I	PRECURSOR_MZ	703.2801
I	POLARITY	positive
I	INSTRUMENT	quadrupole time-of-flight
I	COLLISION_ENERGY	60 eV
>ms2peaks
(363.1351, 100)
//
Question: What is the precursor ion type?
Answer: [2M+Na]+
Question: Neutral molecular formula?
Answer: C16H24N2O4S
Question: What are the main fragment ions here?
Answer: 363.1351 C16H24N2NaO4S+
